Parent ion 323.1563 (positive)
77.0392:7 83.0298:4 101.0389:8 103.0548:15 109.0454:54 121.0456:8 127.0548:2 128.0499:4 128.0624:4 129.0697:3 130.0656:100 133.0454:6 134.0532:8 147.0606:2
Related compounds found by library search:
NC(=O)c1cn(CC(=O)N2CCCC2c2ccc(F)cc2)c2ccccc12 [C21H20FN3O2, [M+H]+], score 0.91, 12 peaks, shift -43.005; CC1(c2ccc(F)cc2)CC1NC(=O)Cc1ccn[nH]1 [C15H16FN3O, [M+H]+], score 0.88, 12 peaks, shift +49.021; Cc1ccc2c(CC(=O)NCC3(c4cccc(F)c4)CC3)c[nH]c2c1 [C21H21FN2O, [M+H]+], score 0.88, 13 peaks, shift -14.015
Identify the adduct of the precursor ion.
[M+H]+
Determine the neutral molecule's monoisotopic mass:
322.1481
Formula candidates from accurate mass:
C20H19FN2O (+2.7 ppm), C13H27N2O3PS (+3.2 ppm), C15H22N4O2S (+8.3 ppm); 39 CHNOPSFCl formulas within 10 ppm
Elemental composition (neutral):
C20H19FN2O
Fragment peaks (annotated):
130.0656 C9H8N+; 109.0454 C7H6F+; 103.0548 C8H7+
SMILES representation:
c1ccc2c(CC(=O)NCC3(c4cccc(F)c4)CC3)c[nH]c2c1
Instrument:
Bruker timsTOF Pro 2
CE:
60 eV
Collision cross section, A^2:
174.2
